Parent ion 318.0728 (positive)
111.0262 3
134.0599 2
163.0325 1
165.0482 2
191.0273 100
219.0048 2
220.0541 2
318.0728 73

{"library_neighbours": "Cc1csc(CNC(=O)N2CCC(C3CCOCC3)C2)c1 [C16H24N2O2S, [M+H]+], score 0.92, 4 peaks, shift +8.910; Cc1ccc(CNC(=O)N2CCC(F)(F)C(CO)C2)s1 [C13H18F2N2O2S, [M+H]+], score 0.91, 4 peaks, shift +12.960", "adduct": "[M+H]+", "candidate_formulas": "C15H15N3OS2 (-0.4 ppm), C7H17ClFN7S2 (-1.3 ppm), C7H8F5N7O2 (-1.4 ppm), C13H17FNO3PS (+1.4 ppm), C12H13F2N3O3S (+3.0 ppm); 32 CHNOPSFCl formulas within 5 ppm", "formula": "C15H15N3OS2", "groups": "amide, thiophene, thiazole", "smiles": "Cc1nc(-n2cccc2)sc1C(=O)NCCc1ccsc1", "instrument": "Orbitrap ID-X", "collision_energy": "20% (normalized)"}
